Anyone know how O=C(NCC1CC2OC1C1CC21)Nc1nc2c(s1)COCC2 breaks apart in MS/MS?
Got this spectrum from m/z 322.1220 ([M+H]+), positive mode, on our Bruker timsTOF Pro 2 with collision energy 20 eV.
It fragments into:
large (>30%):
140.107 [C8H14NO+], 183.023
medium (5-30%):
157.044 [C6H9N2OS+], 322.122 [C15H20N3O3S+]
small (<5%):
105.070 [C8H9+], 123.081 [C8H11O+], 185.020
CCS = 177.2
